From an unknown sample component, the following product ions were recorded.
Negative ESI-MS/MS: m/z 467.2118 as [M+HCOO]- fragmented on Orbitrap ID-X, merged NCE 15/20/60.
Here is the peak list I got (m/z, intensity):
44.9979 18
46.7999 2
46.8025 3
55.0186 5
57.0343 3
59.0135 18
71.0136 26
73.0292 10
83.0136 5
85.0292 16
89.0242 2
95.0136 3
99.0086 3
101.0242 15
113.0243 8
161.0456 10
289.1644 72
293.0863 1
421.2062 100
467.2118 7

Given [M+HCOO]-, one obtains M = 467.2118 - 44.9982 = 422.2136 Da.
A 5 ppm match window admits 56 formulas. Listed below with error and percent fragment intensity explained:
C16H26N10O4 -0.6 ppm, 99%
C15H30N6O8 +2.6 ppm, 99%
C19H34O10 -3.8 ppm, 99%
Rather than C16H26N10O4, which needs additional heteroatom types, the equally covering C19H34O10 is selected (-3.8 ppm, RDBE 3).
The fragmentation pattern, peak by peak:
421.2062 C19H33O10-, loss of formic acid from the adduct (CH2O2)
289.1644 C14H25O6-, loss of C6H10O6
101.0242 C4H5O3-, loss of C16H30O9
85.0292 C4H5O2-, loss of C16H30O10
71.0136 C3H3O2-, loss of C17H32O10
59.0135 C2H3O2-, loss of C18H32O10; acetate or sugar cross-ring ion
44.9979 CHO2-, loss of C19H34O10
Product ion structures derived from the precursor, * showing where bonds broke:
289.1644 *OCC1OC(OC(C=C)CCCCC)C(O)C(O)C1O
101.0242 *CC(O)C(O)C(*)O
71.0136 *CC(O)C(*)O
Verdict: 1-Octen-3-yl primeveroside, formula C19H34O10, SMILES C=CC(CCCCC)OC1OC(COC2OCC(O)C(O)C2O)C(O)C(O)C1O.
